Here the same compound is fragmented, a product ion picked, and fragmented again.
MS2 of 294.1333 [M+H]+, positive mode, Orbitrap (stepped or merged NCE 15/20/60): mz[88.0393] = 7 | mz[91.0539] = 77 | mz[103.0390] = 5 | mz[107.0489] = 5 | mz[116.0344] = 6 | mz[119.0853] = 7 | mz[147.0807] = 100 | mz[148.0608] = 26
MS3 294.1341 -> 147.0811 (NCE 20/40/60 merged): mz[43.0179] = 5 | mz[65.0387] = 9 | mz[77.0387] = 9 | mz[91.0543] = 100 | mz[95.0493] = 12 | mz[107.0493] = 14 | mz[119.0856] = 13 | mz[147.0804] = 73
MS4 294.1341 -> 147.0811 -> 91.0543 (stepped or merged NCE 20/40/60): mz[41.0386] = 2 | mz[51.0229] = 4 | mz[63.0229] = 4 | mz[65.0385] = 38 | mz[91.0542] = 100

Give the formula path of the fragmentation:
C15H20NO5+ -(C5H9NO4)-> C10H11O+ -(C3H4O)-> C7H7+
Formula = C15H19NO5
Smiles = COC(=O)COCC(=O)NC1CC(C)Oc2ccccc21
